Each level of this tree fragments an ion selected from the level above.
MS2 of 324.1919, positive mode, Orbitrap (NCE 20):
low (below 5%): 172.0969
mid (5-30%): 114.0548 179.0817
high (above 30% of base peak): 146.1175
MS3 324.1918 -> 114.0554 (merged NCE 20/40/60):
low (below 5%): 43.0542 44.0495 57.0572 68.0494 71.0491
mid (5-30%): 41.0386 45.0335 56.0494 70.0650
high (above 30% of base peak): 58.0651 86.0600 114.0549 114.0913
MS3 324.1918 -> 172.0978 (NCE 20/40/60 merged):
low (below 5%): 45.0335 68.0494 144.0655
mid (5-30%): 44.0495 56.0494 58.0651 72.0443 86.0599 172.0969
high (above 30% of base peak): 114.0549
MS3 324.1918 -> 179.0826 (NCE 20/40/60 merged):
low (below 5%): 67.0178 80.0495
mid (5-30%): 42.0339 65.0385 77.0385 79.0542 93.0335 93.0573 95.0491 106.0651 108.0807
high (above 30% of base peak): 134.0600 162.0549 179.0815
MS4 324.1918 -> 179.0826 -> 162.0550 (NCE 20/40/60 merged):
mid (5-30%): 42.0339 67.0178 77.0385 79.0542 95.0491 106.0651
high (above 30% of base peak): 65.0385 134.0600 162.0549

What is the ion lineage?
C16H26N3O4+ -(C11H18N2O2)-> C5H8NO2+
C16H26N3O4+ -(C8H12N2O)-> C8H14NO3+
C16H26N3O4+ -(C7H15NO2)-> C9H11N2O2+ -(H3N)-> C9H8NO2+
ADDUCT: [M+H]+
FORMULA: C16H25N3O4
SMILES: C(CC1COCCN1C(=O)c1[nH]c(C)c(C(N)=O)c1CC)OC
